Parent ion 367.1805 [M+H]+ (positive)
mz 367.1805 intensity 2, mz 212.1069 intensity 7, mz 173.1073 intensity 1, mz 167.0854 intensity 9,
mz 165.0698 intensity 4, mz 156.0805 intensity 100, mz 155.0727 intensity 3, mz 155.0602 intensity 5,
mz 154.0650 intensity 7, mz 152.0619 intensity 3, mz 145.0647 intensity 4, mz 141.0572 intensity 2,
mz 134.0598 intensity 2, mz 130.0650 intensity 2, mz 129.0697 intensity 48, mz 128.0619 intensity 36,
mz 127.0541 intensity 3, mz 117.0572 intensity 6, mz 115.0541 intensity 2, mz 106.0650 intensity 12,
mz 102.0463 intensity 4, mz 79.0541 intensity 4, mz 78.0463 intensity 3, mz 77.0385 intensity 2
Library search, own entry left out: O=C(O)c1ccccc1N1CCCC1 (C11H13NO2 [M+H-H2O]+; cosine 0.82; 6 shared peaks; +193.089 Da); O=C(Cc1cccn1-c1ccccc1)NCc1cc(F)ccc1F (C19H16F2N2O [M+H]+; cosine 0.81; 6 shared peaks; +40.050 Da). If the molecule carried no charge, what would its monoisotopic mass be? 366.1732. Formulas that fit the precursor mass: C25H22N2O (0.0 ppm), C12H21F3N8O2 (-2.0 ppm), C16H31ClN2O3S (-3.2 ppm); 32 CHNOPSFCl formulas within 5 ppm. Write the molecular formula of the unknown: C25H22N2O. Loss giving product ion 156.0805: C14H13NO. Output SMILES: O=C(C(c1ccccc1)c1ccccc1)N1CCc2[nH]c3ccccc3c2C1. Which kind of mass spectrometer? Orbitrap ID-X, MSn scans merged into one pseudo-MS2. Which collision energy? NCE 20/30/40/60 merged.
